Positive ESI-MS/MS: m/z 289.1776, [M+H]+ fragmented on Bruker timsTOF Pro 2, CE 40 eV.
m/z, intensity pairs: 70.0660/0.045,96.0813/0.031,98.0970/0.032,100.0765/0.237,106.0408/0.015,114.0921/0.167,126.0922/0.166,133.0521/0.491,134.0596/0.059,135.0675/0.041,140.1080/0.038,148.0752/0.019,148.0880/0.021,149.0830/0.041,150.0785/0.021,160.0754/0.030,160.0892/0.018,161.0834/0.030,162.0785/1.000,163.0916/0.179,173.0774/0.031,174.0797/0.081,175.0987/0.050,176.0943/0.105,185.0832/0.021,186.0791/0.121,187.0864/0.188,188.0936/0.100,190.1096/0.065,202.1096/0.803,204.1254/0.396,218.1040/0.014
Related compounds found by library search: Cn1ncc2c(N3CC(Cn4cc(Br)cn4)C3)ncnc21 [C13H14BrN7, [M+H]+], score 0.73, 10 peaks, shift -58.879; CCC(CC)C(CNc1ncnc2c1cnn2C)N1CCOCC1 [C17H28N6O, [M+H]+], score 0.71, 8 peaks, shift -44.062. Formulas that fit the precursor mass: C14H20N6O (+1.6 ppm), C11H21FN6O2 (-2.4 ppm), C8H22F2N6O3 (-6.3 ppm), C16H29ClS (+8.6 ppm); 14 CHNOPSFCl formulas within 10 ppm. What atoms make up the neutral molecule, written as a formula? C14H20N6O. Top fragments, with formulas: 202.1096 C10H12N5+, 162.0785 C7H8N5+, 133.0521 C6H5N4+. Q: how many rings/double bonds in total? 8. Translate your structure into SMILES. Cn1ncc2c(N3CC(C)(N4CCOCC4)C3)ncnc21. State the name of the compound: 4-(3-methyl-1-{1-methyl-1H-pyrazolo[3,4-d]pyrimidin-4-yl}azetidin-3-yl)morpholine.
